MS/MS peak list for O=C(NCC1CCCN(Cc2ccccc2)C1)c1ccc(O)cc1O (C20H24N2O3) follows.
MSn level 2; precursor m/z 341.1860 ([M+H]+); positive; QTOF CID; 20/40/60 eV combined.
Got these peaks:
BIG PEAKS (>30%): [91.055 [C7H7+], 137.024 [C7H5O3+], 205.170 [C13H21N2+], 341.187 [C20H25N2O3+]]
MID-SIZE PEAKS (5-30%): [188.144 [C13H18N+]]
SMALL PEAKS (<5%): [81.034 [C5H5O+], 96.082 [C6H10N+], 98.097 [C6H12N+], 134.097 [C9H12N+], 141.103 [C7H13N2O+]]
